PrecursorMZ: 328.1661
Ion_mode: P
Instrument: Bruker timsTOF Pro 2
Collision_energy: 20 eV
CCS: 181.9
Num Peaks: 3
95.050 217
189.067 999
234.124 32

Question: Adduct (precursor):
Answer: [M+H]+
Question: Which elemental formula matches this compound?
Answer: C18H21N3O3
Question: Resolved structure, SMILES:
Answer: CCN(Cc1occc1C)C(=O)c1ccc2c(c1)[nH]c(=O)n2CC
